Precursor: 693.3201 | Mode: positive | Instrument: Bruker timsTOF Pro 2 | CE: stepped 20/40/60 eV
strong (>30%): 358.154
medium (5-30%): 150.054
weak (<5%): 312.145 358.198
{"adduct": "[2M+Na]+", "formula": "C17H22FN3O3", "groups": "carboxylic acid, amide, tertiary amine, aniline nitrogen, benzene ring, piperazine, pyrrolidine", "smiles": "O=C(O)C1CCCN1CC(=O)N1CCN(c2ccc(F)cc2)CC1"}
